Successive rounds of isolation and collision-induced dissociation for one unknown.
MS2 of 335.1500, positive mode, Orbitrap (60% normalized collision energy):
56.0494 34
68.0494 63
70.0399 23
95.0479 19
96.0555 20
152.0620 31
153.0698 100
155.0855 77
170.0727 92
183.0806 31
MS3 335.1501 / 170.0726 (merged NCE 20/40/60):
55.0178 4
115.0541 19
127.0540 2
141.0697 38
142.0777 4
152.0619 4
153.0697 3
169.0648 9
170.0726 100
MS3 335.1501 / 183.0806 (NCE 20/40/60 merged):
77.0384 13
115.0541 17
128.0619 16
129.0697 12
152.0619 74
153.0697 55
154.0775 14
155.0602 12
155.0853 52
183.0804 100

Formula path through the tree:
C19H19N4O2+, minus C7H9N4O gives C12H10O+
C19H19N4O2+, minus C6H8N4O gives C13H11O+
Question: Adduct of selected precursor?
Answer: [M+H]+
Question: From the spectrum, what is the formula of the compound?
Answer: C19H18N4O2
Question: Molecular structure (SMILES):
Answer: c1ccccc1-c1ccc(OCC(=O)N2CC(n3nccn3)C2)cc1
